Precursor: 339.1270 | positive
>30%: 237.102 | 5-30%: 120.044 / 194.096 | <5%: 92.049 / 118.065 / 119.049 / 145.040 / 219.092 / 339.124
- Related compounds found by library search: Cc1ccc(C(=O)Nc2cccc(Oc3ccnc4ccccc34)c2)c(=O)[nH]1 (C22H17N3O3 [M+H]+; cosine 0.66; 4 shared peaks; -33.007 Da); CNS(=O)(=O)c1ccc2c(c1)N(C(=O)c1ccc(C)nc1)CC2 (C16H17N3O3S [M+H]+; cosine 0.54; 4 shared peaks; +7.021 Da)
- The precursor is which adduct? [M+H]+
- Candidate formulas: C18H18N4OS (-1.2 ppm), C14H21ClF2N2O3 (-3.4 ppm), C15H25ClFO3P (-4.9 ppm); 34 CHNOPSFCl formulas within 5 ppm
- MolecularFormula: C18H18N4OS
- Major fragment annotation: 237.102 C15H13N2O+, 219.092 C15H11N2+, 145.040 C8H5N2O+
- Which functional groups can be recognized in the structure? benzene ring; pyrimidine
- What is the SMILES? CCNC(=S)Nn1c(-c2ccc(C)cc2)nc2ccccc2c1=O
- Which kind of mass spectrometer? Orbitrap ID-X
- Collision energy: merged NCE 15/20/60
